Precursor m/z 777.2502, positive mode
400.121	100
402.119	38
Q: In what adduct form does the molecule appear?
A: [2M+Na]+
Q: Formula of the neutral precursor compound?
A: C19H21ClFN3O2
Q: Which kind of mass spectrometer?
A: Bruker timsTOF Pro 2
Q: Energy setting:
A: stepped 20/40/60 eV
Q: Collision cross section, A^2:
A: 270.6
